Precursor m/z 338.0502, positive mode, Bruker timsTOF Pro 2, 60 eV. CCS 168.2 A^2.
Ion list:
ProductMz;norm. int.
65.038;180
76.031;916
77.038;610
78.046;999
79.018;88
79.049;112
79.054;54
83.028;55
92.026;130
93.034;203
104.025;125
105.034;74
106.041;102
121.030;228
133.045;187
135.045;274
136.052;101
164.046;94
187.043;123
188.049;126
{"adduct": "[M+H-H2O]+", "formula": "C15H14FNO6S", "smiles": "COc1cc(S(=O)(=O)Nc2ccccc2F)cc(C(=O)O)c1OC"}
